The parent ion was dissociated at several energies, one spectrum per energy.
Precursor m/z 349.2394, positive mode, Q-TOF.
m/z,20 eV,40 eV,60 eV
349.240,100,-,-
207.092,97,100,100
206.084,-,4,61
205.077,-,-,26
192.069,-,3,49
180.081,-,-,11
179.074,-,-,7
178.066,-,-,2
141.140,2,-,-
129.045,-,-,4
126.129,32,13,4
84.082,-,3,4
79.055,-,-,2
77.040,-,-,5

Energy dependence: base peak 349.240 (C22H29N4+) at low CE -> 207.092 (C14H11N2+) at high CE.
Adduct: [M+H]+
Fragments: 207.092 C14H11N2+; 206.084 C14H10N2+; 205.077 C14H9N2+; 192.069 C13H8N2+; 126.129 C8H16N+
Formula: C22H28N4
Smiles: CC(C)N1CCC(NCc2ccc(-n3cnc4ccccc43)cc2)CC1
